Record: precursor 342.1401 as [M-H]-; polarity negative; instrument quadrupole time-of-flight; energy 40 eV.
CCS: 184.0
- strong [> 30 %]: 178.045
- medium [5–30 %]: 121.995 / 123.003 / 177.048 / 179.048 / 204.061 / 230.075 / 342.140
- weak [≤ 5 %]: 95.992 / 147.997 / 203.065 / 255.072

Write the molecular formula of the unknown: C17H21N5OS
Fragmentation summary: 230.075 C12H12N3S-, 204.061 C10H10N3S-, 178.045 C8H8N3S-
Structure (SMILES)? CCc1nc(NC2CCCOC2c2cnn(C)c2)c2ccsc2n1
